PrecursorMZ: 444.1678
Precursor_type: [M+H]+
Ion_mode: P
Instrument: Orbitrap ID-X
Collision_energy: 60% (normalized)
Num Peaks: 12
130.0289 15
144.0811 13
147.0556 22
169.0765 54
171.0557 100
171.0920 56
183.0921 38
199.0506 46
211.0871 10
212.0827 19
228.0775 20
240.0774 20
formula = C24H21N5O4
smiles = CC1NC2N(C1=O)c1ccccc1C21CC2C(=O)N(C)C(O1)c1nc3ccccc3c(=O)n12
name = Cottoquinazoline F
reported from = Aspergillus fischeri
